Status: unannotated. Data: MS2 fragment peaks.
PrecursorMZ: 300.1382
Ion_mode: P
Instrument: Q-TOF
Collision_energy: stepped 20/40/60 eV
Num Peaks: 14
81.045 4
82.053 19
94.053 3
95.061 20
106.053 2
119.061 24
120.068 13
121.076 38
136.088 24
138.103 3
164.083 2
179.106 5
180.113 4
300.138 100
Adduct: [M+H]+
Formula: C13H21N3O3S
Name: N-{5H,6H,7H,8H-imidazo[1,2-a]pyridin-6-yl}-2-(2-methylpropanesulfonyl)acetamide
Smiles: CC(C)CS(=O)(=O)CC(=O)NC1CCc2nccn2C1
